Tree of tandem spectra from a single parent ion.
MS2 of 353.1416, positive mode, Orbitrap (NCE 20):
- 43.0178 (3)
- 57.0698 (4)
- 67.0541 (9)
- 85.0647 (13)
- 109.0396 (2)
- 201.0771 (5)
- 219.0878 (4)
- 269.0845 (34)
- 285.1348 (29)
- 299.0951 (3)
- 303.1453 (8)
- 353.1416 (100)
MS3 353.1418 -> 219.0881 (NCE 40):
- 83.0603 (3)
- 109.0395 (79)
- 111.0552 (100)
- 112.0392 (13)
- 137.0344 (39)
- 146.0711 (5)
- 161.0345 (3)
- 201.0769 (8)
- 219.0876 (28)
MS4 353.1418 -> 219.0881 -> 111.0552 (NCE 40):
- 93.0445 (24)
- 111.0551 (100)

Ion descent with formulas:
C16H19F2N4O3+ -(C6H8F2O)-> C10H11N4O2+ -(C5H4N2O)-> C5H7N2O+
ADDUCT: [M+H]+
FORMULA: C16H18F2N4O3
SMILES: Cc1c(C(=O)Nc2ccc(OC(F)F)nc2)cnn1C1CCOCC1
